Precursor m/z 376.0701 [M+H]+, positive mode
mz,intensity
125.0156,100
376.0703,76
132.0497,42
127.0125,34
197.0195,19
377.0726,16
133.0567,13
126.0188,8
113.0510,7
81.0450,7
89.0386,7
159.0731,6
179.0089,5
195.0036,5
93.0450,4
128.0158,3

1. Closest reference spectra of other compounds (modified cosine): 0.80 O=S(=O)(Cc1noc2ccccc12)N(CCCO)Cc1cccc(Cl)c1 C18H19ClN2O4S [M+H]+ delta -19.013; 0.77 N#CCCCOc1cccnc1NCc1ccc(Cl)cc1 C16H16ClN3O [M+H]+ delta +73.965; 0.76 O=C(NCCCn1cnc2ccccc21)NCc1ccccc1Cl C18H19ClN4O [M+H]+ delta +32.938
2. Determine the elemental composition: C15H16ClF2N3O2S
3. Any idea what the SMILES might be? n1(CC(F)F)cc(S(=O)(=O)N(Cc2ccc(Cl)cc2)C2CC2)cn1
4. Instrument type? Bruker timsTOF Pro 2
5. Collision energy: stepped 20/40/60 eV
6. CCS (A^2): 175.0
